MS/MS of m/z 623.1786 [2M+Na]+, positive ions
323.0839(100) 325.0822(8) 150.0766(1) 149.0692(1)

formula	C13H17FN2O3S
rdbe	6
smiles	NC(=O)C1CCCN(S(=O)(=O)Cc2ccc(F)cc2)C1
instrument	Bruker timsTOF Pro 2
collision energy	stepped 20/40/60 eV
ccs	234.7
